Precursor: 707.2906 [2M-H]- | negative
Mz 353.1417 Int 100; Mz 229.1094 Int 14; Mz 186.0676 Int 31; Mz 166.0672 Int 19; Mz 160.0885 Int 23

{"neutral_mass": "354.1492", "formula": "C19H19FN4O2", "smiles": "[nH]1c(CNC(=O)N2CCOc3cc(F)ccc3C2)nc2c(C)cccc12", "name": "8-fluoro-N-[(4-methyl-1H-1,3-benzodiazol-2-yl)methyl]-2,3,4,5-tetrahydro-1,4-benzoxazepine-4-carboxamide", "instrument": "Bruker timsTOF Pro 2", "collision_energy": "stepped 20/40/60 eV", "ccs": "255.8"}
